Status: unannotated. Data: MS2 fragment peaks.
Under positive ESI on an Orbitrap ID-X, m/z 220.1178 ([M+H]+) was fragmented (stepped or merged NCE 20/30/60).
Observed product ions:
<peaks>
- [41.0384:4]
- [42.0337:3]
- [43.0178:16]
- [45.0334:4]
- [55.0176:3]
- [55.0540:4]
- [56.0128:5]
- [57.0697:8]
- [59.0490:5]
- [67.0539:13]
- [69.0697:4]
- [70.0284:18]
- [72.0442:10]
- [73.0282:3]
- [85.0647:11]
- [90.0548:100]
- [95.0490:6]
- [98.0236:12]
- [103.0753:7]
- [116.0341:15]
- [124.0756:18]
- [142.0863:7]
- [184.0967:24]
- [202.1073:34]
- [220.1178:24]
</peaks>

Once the [M+H]+ adduct is accounted for, M = 220.1178 - 1.0073 = 219.1105 Da.
The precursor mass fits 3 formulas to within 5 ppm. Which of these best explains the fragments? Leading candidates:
C9H17NO5 -0.7 ppm, 82%
C5H13F4N5 -0.8 ppm, 3%
C10H21NS2 -4.6 ppm, 11%
With C9H17NO5, the peak at m/z 90.0548 becomes C3H8NO2+; with C10H21NS2 it stays unassigned.
The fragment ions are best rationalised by C9H17NO5 (delta -0.7 ppm, RDBE 2).
Key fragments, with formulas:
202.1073 C9H16NO4+, loss of water (H2O)
184.0967 C9H14NO3+, loss of two waters (H4O2)
124.0756 C7H10NO+, loss of C2H8O4
116.0341 C4H6NO3+, loss of C5H12O2
90.0548 C3H8NO2+, loss of C6H10O3
70.0284 C3H4NO+, loss of C6H14O4
43.0178 C2H3O+, loss of C7H15NO4
The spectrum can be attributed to pantothenic acid, C9H17NO5, CC(C)(CO)C(O)C(=O)NCCC(=O)O.
NP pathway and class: Amino acids and Peptides; Small peptides; Dipeptides
